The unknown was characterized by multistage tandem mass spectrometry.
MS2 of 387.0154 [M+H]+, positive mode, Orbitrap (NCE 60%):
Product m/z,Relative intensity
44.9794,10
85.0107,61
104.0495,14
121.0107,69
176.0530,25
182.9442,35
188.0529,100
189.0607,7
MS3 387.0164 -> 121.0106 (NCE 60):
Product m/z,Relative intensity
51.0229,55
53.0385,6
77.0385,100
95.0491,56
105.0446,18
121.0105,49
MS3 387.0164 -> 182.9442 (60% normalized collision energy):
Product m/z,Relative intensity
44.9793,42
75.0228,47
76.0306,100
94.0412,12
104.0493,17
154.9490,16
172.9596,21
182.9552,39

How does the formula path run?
C18H16BrN2OS+ -(C11H12N2S)-> C7H4BrO+
{"formula": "C18H15BrN2OS", "smiles": "Cc1nc(-c2ccccc2)sc1CNC(=O)c1cccc(Br)c1"}
